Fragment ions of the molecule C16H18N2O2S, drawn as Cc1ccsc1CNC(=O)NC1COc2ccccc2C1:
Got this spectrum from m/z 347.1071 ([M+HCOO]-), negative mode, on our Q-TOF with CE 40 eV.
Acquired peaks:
- S (over 30%): 148.077 107.050
- M (5 to 30%): 169.045 121.065 146.063
- W (up to 5%): 106.042 119.051 258.094 97.013 119.046 93.034
Collision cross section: 196.1
